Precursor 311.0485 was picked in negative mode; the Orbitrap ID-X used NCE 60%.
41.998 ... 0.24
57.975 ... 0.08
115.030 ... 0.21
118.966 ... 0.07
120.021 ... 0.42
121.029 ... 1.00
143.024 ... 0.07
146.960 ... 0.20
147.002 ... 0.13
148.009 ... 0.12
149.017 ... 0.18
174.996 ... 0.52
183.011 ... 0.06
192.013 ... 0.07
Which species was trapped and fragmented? [M-H]-. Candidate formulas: C13H16ClF3OS (-1.5 ppm), C14H14FO5P (-1.6 ppm), C16H15ClF2S (+2.1 ppm), C7H16Cl2F2N4O3 (-3.1 ppm), C16H12N2O3S (-3.5 ppm); 37 CHNOPSFCl formulas within 5 ppm. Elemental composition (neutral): C16H12N2O3S. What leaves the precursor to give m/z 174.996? C8H8O2. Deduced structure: COC(=O)c1ccc(C(=O)Nc2ccc3scnc3c2)cc1.
